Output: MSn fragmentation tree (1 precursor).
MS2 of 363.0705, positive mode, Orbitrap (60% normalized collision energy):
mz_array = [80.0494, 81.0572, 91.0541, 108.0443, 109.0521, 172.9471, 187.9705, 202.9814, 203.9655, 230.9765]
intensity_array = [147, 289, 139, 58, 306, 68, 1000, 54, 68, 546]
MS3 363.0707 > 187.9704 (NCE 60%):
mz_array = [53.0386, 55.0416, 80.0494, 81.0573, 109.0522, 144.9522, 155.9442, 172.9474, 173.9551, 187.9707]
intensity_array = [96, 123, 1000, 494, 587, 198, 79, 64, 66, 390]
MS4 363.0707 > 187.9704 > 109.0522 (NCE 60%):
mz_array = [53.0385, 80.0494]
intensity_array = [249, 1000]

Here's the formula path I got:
C17H20BrN2O2+ -(C11H13NO)-> C6H7BrNO+ -(Br)-> C6H7NO+
How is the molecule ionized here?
[M+H]+
Elemental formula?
C17H19BrN2O2
Please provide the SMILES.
CCC(C)(NC(=O)c1cc(=O)n(C)cc1Br)c1ccccc1
